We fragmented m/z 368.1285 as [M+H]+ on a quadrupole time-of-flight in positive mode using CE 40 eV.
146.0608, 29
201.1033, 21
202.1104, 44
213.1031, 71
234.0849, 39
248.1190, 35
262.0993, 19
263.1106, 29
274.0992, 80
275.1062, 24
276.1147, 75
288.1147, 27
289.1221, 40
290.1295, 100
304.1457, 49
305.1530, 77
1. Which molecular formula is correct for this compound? C19H18ClN5O
2. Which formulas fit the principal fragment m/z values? 146.0608 C9H8NO+
3. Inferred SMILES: CN1CCCN(C(=O)c2cn(-c3ccccc3)nn2)c2cc(Cl)ccc21
